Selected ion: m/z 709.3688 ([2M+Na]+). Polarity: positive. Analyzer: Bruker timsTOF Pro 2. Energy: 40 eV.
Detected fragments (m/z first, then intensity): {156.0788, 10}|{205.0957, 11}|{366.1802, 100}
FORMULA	C19H25N3O3
SMILES	C(C)(C)(C)n1cc(C(=O)N(Cc2ccccc2)C(C)C(=O)O)c(C)n1
